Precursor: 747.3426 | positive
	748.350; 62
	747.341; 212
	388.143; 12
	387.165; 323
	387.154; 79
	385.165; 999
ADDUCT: [2M+Na]+
FORMULA: C20H27ClN2O2
FRAGMENTS: 385.165 C20H27ClN2NaO2+
RDBE: 8
INSTRUMENT: Bruker timsTOF Pro 2
COLLISION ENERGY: 20 eV
CCS: 284.9
